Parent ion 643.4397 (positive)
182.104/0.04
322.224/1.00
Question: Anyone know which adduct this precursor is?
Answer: [2M+H]+
Question: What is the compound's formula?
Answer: C16H27N5O2
Question: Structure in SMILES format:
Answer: CN1CCn2c(CNC(=O)CC(CC)CCCC)nnc2C1=O
Question: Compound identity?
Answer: 3-ethyl-N-({7-methyl-8-oxo-5H,6H,7H,8H-[1,2,4]triazolo[4,3-a]pyrazin-3-yl}methyl)heptanamide
Question: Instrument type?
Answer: Bruker timsTOF Pro 2
Question: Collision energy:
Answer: 40 eV
Question: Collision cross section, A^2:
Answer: 257.8
